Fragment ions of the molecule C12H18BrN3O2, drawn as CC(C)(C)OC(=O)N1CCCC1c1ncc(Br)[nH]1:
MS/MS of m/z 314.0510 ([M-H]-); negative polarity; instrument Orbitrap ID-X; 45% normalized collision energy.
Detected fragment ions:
[213.999:1.00] [C7H9BrN3-] | [41.998:0.54] [CNO-] | [78.919:0.18] [Br-] | [239.978:0.12] [C8H7BrN3O-] | [196.972:0.10] [C7H6BrN2-] | [211.983:0.07] [C7H7BrN3-] | [183.964:0.05] [C6H5BrN2-] | [160.040:0.05]
